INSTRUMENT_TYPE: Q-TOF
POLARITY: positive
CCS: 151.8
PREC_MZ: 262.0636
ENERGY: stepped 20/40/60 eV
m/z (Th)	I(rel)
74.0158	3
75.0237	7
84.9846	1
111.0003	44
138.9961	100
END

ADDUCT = [M+H]+
PRECURSOR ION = C14H13ClNO2+
FRAGMENTS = 138.9961 C7H4ClO+, 111.0003 C6H4Cl+, 75.0237 C6H3+
FORMULA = C14H12ClNO2
SMILES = COc1ccccc1NC(=O)c1ccccc1Cl
